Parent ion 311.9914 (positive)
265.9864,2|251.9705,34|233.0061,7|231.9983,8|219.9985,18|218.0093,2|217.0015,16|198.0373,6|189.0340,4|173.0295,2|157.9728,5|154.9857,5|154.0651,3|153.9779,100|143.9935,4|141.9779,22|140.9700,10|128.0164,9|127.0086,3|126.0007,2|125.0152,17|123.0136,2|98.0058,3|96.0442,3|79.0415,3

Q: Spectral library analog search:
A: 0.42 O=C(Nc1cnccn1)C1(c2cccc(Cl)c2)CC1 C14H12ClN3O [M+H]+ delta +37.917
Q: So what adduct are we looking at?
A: [M+H]+
Q: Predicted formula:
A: C13H10ClNO2S2
Q: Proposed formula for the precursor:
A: C13H11ClNO2S2+
Q: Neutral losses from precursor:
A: C2H4O2 (acetic acid) to 251.9705
Q: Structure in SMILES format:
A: c1cc(Cl)ccc1Sc1ncccc1SCC(=O)O
Q: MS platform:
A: Orbitrap ID-X
Q: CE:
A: NCE 60%
